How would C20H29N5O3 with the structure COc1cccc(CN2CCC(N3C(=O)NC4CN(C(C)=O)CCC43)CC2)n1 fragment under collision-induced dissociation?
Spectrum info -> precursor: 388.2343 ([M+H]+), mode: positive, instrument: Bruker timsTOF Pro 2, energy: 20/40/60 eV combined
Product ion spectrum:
388.235,100; 205.134,31; 122.061,27; 151.087,14; 250.156,7; 137.072,6; 125.072,3; 77.040,3; 82.066,2; 176.107,2.
